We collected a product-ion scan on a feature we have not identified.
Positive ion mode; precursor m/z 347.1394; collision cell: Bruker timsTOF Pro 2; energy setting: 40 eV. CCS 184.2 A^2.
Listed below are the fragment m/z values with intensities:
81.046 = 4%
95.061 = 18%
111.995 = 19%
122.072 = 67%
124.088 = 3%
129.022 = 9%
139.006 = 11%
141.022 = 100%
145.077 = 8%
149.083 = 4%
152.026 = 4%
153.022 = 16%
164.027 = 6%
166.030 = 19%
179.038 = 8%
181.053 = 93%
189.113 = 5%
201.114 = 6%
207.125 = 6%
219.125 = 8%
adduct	[M+H]+
neutral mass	346.1309
precursor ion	C16H20ClN6O+
fragments	181.053 C9H10ClN2+; 141.022 C6H6ClN2+; 122.072 C6H8N3+
formula	C16H19ClN6O
rdbe	10
groups	amide, aniline nitrogen, pyridine, pyrrolidine, pyrimidine, aryl chloride
smiles	CNc1nc(C)cc(C(=O)NC2CCN(c3ncccc3Cl)C2)n1
